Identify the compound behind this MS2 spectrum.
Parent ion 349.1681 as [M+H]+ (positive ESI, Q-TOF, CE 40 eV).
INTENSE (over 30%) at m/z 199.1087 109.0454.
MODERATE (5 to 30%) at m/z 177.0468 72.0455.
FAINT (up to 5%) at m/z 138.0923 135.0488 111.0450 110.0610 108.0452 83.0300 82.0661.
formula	C17H21FN4O3
smiles	CN(C)C(=O)CC1CN(c2nc(Cc3ccc(F)cc3)no2)CC1O
